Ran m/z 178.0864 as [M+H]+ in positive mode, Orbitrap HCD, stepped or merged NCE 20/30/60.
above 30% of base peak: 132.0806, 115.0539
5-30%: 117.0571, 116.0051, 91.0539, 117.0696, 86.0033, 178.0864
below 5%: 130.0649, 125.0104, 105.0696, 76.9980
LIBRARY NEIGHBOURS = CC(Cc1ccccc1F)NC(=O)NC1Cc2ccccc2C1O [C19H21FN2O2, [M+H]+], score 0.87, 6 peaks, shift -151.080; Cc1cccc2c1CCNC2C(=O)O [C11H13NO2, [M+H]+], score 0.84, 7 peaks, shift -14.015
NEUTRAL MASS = 177.0790
CANDIDATE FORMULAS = C10H11NO2 (+0.8 ppm)
FORMULA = C10H11NO2
FRAGMENTS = 132.0806 C9H10N+, 117.0696 C9H9+, 117.0571 C8H7N+, 115.0539 C9H7+, 91.0539 C7H7+
GROUPS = carboxylic acid; primary amine; benzene ring
SMILES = NC1(C(=O)O)Cc2ccccc2C1
